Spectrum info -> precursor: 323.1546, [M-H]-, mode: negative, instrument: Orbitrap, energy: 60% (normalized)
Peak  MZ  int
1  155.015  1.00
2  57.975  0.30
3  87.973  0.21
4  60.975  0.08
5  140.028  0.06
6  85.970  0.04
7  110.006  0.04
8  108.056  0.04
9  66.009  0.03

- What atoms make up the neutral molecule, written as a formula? C15H24N4O2S
- Suggested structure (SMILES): [nH]1nc([S+]([O-])CC(=O)NC2CCCC(C)C2C)nc1C1CC1
